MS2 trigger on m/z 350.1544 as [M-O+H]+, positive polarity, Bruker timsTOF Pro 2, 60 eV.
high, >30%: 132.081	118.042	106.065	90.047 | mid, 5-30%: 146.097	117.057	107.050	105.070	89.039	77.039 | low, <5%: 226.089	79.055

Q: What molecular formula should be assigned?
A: C17H23N3O4S
Q: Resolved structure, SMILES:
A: CCC(C)n1nc(NS(=O)(=O)c2ccc(CCC(=O)O)cc2)cc1C
